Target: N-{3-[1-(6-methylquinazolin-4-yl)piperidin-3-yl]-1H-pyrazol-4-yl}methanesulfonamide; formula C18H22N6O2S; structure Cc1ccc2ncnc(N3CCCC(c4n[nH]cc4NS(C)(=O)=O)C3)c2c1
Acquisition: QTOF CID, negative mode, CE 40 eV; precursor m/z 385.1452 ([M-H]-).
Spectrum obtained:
| m/e | height | ion |
| :--- | :--- | :--- |
| 78.9864 | 1000 | CH3O2S- |
| 385.1462 | 262 | C18H21N6O2S- |
| 63.9635 | 232 | O2S- |
| 134.0725 | 85 | C7H8N3- |
| 158.0716 | 71 |  |
| 159.0105 | 34 |  |
| 306.1560 | 23 |  |
CCS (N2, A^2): 189.1
